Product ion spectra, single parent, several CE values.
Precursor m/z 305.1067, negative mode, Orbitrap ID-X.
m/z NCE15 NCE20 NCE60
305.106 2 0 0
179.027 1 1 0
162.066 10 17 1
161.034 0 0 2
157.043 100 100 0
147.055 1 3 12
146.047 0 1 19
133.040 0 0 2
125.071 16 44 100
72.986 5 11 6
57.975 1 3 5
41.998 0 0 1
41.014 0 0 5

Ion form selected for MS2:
[M-H]-
Anyone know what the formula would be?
C14H18N4O2S
Please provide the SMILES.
Cc1cc(C)n(NC(=S)NC(=O)CC(C)C)c(=O)c1C#N
